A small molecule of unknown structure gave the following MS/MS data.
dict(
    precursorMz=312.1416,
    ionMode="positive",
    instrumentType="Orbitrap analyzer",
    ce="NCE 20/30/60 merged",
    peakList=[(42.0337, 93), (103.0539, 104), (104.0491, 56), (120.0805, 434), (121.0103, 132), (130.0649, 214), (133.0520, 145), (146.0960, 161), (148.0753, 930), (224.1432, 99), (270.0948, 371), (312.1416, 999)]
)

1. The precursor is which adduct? [M+H]+
2. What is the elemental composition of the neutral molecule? C19H21NOS
3. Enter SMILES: c1ccccc1C1SC(C)C(=O)N1c1ccc(C(C)C)cc1
